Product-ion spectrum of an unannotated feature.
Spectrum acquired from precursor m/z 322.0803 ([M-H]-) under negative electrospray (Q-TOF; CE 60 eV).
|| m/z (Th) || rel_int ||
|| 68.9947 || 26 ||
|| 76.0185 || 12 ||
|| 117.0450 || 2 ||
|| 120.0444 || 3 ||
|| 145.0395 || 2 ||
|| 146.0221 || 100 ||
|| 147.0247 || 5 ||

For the [M-H]- case the neutral comes to 322.0803 + 1.0073 = 323.0876 Da.
Of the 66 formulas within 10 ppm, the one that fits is C15H12F3N3O2 (-1.8 ppm, RDBE 10).
Diagnostic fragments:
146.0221 C6H3F3N-, loss of C9H8N2O2
120.0444 C7H6NO-, loss of C8H5F3N2O
76.0185 C5H2N-, loss of C10H9F3N2O2
68.9947 CF3-, loss of C14H11N3O2
Observed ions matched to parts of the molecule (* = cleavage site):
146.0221 *c1ccc(C(F)(F)F)nc1
76.0185 *c1ccc(*)nc1
68.9947 *C(F)(F)F
Identified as N-{5H,7H,8H-pyrano[4,3-b]pyridin-3-yl}-6-(trifluoromethyl)pyridine-3-carboxamide (C15H12F3N3O2); SMILES: O=C(Nc1cnc2c(c1)COCC2)c1ccc(C(F)(F)F)nc1
